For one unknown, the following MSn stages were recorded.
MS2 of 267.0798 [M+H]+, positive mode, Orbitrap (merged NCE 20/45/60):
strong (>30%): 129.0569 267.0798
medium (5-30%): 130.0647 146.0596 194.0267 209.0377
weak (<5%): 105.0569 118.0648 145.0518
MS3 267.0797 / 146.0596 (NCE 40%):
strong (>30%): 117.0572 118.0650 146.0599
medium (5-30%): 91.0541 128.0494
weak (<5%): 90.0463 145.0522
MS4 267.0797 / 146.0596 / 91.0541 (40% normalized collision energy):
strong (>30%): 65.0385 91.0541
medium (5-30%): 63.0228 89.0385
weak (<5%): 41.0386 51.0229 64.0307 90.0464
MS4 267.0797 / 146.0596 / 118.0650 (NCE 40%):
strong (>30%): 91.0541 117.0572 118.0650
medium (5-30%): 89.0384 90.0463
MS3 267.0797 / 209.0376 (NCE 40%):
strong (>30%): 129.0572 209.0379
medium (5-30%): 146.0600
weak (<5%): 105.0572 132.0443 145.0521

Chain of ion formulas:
C12H15N2O3S+, minus C3H6O gives C9H9N2O2S+
Elemental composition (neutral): C12H14N2O3S. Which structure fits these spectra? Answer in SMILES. O(C)CCNS(=O)(=O)c1cccc2cnccc12.
